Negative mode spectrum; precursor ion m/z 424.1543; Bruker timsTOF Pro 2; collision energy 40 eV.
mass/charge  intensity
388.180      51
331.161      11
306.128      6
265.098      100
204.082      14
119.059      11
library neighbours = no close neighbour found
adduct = [M+Cl]-
neutral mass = 389.1852
formula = C22H23N5O2
precursor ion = C22H23ClN5O2-
smiles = CN1C(=O)CC(C(=O)NCc2ccc(-c3ccncc3)cc2)C1c1nccn1C
